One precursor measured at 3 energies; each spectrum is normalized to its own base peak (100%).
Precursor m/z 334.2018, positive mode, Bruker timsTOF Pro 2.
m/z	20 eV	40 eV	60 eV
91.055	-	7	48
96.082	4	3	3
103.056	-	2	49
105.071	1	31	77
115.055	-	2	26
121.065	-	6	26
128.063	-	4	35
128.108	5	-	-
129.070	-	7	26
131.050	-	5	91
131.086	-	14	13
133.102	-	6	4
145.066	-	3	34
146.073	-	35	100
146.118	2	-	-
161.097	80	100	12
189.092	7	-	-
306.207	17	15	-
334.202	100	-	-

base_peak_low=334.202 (C19H28NO4+); base_peak_high=146.073 (C10H10O+)
1. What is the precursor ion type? [M+H]+
2. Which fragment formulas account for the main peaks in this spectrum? 306.207 C18H28NO3+, 161.097 C11H13O+, 146.073 C10H10O+, 145.066 C10H9O+, 131.086 C10H11+, 131.050 C9H7O+, 129.070 C10H9+, 128.063 C10H8+
3. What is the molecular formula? C19H27NO4
4. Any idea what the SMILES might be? COCC1(CO)CCN(C(=O)C2(c3ccc(C)c(OC)c3)CC2)C1
